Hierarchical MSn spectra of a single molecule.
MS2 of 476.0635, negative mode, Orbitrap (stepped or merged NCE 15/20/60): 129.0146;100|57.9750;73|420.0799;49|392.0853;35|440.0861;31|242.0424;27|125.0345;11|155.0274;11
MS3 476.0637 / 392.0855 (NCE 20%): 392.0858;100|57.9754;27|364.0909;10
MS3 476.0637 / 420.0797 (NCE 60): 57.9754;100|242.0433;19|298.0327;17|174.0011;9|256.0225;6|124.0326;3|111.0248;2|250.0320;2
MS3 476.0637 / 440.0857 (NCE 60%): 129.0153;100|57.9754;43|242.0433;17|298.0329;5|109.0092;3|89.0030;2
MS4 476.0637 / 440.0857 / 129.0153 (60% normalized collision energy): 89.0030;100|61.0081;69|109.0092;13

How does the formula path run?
C22H17ClF2N3O3S-, minus ClFH2 gives C22H15FN3O3S-
C22H17ClF2N3O3S-, minus ClH gives C22H16F2N3O3S-, minus C16H13N3O2S gives C6H3F2O-
Q: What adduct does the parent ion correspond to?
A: [M+Cl]-
Q: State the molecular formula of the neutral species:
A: C22H17F2N3O3S
Q: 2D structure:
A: Cc1nc2scc(-c3cccc(NC(=O)COc4ccc(F)cc4F)c3)n2c(=O)c1C
